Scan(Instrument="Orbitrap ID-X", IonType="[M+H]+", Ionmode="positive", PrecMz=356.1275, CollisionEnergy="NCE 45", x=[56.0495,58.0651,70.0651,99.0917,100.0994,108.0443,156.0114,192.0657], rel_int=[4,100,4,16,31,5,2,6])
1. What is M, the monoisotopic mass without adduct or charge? 355.1202
2. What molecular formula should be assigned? C15H21N3O5S
3. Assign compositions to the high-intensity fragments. 100.0994 C5H12N2+, 99.0917 C5H11N2+, 58.0651 C3H8N+
4. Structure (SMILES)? O=C(O)CCC(=O)Nc1ccc(S(=O)(=O)N2CCN(C)CC2)cc1
5. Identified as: 4-{4-[(4-methyl-1-piperazinyl)sulfonyl]anilino}-4-oxobutanoic acid
